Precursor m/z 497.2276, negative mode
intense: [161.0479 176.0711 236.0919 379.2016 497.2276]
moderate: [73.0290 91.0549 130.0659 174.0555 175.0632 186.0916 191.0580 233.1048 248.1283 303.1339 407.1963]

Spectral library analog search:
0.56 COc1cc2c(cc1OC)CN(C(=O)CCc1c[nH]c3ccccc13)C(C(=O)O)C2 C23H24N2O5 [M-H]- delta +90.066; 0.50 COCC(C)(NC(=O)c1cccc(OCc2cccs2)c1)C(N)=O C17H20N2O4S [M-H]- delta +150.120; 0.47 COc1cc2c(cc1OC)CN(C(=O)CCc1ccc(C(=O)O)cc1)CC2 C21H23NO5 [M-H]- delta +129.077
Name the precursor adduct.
[M-H]-
Which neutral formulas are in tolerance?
C25H33F3N2O5 (+1.4 ppm), C22H35ClN6O5 (-1.7 ppm), C15H34F4N8O4S (-2.2 ppm), C27H34N2O7 (-3.5 ppm); 121 CHNOPSFCl formulas within 5 ppm
Deduce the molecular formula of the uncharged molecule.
C27H34N2O7
Molecular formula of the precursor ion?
C27H33N2O7-
Structure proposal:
CCOC(=O)C(CCc1ccccc1)NC(C)C(=O)N1Cc2cc(OC)c(OC)cc2CC1C(=O)O
Name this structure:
Moexipril
Instrument:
Orbitrap ID-X
CE:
merged NCE 20/30/60
